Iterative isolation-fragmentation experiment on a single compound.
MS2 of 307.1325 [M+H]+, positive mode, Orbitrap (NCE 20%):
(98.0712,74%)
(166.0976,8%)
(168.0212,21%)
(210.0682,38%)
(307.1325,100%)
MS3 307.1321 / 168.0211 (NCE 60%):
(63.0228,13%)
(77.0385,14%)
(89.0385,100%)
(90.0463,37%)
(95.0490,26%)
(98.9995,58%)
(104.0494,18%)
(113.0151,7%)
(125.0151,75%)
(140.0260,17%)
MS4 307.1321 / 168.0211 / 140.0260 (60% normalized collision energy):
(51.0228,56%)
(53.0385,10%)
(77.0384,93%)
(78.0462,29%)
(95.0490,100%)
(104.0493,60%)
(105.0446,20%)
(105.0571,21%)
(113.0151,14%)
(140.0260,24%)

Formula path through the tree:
C15H20ClN4O+, minus C7H13N3 gives C8H7ClNO+, minus CO gives C7H7ClN+
- Give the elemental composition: C15H19ClN4O
- SMILES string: Cc1nc(C)n(C(C)CC(=O)Nc2cc(Cl)ccc2C)n1
- Exam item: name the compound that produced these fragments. N-(5-chloro-2-methylphenyl)-3-(3,5-dimethyl-1H-1,2,4-triazol-1-yl)butanamide
